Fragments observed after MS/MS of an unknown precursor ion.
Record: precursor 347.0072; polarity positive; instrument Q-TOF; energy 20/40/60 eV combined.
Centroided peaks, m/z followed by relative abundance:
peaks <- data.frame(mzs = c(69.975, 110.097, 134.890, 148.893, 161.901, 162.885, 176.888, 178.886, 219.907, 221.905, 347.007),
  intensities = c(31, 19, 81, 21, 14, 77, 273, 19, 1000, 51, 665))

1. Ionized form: [M+H]+
2. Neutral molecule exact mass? 345.9987
3. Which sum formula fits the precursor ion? C12H16BrN2O3S+
4. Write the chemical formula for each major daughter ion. 219.907 C5H3BrNO2S+; 176.888 C3BrNOS+; 162.885 C3BrOS+
5. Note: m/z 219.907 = C5H3BrNO2S+
6. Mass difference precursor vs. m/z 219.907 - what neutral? C7H13NO
7. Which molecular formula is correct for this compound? C12H15BrN2O3S
8. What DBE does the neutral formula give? 6
9. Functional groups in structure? amide; methoxy; piperidine; aryl bromide
10. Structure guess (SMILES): C1CC2COCC2N(C(=O)c2snc(OC)c2Br)C1
